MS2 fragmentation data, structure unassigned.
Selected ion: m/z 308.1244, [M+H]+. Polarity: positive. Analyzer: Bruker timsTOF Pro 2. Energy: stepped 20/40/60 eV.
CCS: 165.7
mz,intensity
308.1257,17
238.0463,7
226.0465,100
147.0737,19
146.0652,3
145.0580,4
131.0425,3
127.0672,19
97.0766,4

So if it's [M+H]+, the molecule itself is 308.1244 - 1.0073 = 307.1171 Da.
37 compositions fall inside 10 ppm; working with C12H19F2N3O2S (+1.7 ppm; RDBE 4).
Annotated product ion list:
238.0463 C7H10F2N3O2S+, loss of C5H10
226.0465 C6H10F2N3O2S+, loss of C6H10
147.0737 C6H9F2N2+, loss of C6H11NO2S
146.0652 C6H12NOS+, loss of C6H8F2N2O
145.0580 C6H7F2N2+, loss of C6H13NO2S
127.0672 C6H8FN2+, loss of C6H12FNO2S
97.0766 C5H9N2+, loss of C7H11F2NO2S
Proposed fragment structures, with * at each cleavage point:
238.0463 *CNS(=O)(=O)c1c(C(F)F)c(C)nn1C
226.0465 *NS(=O)(=O)c1c(C(F)F)c(C)nn1C
147.0737 *c1c(C(F)F)c(C)nn1C
145.0580 *c1c(C(F)F)c(C)nn1C
Solution: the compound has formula C12H19F2N3O2S and SMILES CCC1(CNS(=O)(=O)c2c(C(F)F)c(C)nn2C)CC1.
